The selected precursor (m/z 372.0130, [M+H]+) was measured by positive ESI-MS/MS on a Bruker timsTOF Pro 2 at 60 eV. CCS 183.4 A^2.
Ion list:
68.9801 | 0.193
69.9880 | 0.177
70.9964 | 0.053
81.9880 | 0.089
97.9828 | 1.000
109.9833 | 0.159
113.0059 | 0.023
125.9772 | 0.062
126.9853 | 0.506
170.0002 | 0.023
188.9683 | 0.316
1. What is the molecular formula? C15H14ClNO4S2
2. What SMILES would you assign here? CC1CN(C(=O)c2ccc(S(C)(=O)=O)s2)c2cccc(Cl)c2O1
3. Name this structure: 8-chloro-4-(5-methanesulfonylthiophene-2-carbonyl)-2-methyl-3,4-dihydro-2H-1,4-benzoxazine
